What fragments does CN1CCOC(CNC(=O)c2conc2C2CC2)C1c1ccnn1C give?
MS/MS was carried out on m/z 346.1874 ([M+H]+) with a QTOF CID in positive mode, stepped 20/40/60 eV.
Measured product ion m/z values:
346.188 84
315.146 32
289.130 51
250.119 67
194.129 57
182.129 53
136.040 27
135.092 9
125.072 96
112.076 100
109.076 17
108.045 9
96.068 8
95.060 10
86.060 19
83.060 9
